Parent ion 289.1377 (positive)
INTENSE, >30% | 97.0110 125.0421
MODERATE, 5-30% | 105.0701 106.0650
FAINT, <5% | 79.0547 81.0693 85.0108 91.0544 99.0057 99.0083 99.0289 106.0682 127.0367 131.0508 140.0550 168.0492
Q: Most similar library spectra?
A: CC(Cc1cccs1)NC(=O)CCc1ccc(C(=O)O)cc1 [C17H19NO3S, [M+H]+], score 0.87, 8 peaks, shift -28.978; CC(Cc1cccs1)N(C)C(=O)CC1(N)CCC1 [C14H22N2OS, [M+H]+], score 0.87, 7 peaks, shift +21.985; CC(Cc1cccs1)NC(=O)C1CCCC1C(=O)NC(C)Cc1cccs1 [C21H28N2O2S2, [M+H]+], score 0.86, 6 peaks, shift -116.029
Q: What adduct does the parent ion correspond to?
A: [M+H]+
Q: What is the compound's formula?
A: C16H20N2OS
Q: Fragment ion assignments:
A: 125.0421 C7H9S+, 106.0650 C7H8N+, 105.0701 C8H9+, 97.0110 C5H5S+, 91.0544 C7H7+
Q: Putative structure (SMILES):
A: CC(Cc1cccs1)NC(=O)CC(N)c1ccccc1
Q: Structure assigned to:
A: 3-amino-3-phenyl-N-[1-(thiophen-2-yl)propan-2-yl]propanamide
Q: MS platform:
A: Bruker timsTOF Pro 2
Q: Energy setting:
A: 40 eV
Q: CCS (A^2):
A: 169.7
